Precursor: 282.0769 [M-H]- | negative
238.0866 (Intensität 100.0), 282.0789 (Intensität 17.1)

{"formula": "C16H13NO4", "rdbe": "11", "smiles": "O=C(O)c1cccc(C(=O)N2CCOc3ccccc32)c1", "name": "3-(3,4-dihydro-2H-1,4-benzoxazine-4-carbonyl)benzoic acid", "instrument": "Bruker timsTOF Pro 2", "collision_energy": "20 eV", "ccs": "178.1"}
